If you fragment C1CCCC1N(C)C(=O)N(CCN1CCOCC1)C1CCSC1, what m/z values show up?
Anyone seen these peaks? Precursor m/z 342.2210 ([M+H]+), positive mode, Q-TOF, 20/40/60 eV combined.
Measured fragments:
69.070   4 <C5H9+>
87.027   49 <C4H7S+>
114.092   20 <C6H12NO+>
126.092   26 <C7H12NO+>
187.090   15 <C8H15N2OS+>
243.116   35 <C11H19N2O2S+>
255.153   100 <C13H23N2OS+>
342.221   88 <C17H32N3O2S+>
Collision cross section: 184.1
